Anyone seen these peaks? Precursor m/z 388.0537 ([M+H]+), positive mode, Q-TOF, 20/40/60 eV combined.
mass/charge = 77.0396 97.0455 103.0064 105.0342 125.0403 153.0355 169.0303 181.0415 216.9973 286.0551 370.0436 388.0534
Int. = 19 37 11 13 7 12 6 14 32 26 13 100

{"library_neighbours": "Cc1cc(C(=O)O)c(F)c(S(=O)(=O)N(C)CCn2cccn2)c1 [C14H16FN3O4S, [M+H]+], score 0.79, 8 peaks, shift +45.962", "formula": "C15H15ClFN3O4S", "fragments": "370.0436 C15H14ClFN3O3S+, 286.0551 C12H13FNO4S+, 216.9973 C8H6FO4S+, 153.0355 C8H6FO2+, 97.0455 C6H6F+", "smiles": "Cc1cc(C(=O)O)c(F)c(S(=O)(=O)N2CCC(n3cc(Cl)cn3)C2)c1"}
